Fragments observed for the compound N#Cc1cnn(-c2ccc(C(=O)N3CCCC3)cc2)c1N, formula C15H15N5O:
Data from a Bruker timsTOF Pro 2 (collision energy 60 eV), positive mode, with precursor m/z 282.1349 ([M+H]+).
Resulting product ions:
mz_array <- c(77.040, 90.034, 91.042, 101.039, 102.035, 103.030, 104.027, 114.035, 117.045, 118.053, 128.051, 129.046, 130.044, 141.046, 155.049, 156.057, 166.041, 182.059, 183.067)
intensity_array <- c(4, 27, 6, 10, 29, 5, 5, 13, 8, 43, 8, 99, 20, 7, 11, 100, 5, 19, 10)
annotation <- c("C6H5+", "C6H4N+", "C6H5N+", NA, "C7H4N+", NA, NA, "C8H4N+", NA, NA, "C9H6N+", NA, "C9H6O+", "C9H5N2+", "C11H7O+", "C9H6N3+", "C10H4N3+", NA, "C10H7N4+")
